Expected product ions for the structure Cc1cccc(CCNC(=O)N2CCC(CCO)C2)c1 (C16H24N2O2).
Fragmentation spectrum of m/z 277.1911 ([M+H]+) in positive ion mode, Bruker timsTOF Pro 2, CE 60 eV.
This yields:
strong: [77.039 [C6H5+],79.054 [C6H7+],91.055 [C7H7+],117.070 [C9H9+],119.086 [C9H11+]]
medium: [65.039 [C5H5+],69.069 [C5H9+],81.070 [C6H9+],82.065 [C5H8N+],96.081 [C6H10N+],98.097 [C6H12N+],99.080 [C6H11O+],103.055 [C8H7+],104.062 [C8H8+],115.054 [C9H7+],116.107 [C6H14NO+]]
Collision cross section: 165.0
